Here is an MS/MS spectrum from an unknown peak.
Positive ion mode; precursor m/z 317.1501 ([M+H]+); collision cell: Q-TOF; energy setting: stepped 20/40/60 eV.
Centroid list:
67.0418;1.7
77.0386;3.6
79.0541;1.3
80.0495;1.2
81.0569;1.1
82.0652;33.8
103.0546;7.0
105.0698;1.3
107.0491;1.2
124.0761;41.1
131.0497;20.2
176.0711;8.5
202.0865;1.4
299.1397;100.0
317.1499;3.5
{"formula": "C17H20N2O4", "groups": "carboxylic acid, amide, benzene ring", "smiles": "N(C(=O)CCc1ccc(C(=O)O)cc1)C(C)c1c(C)noc1C"}
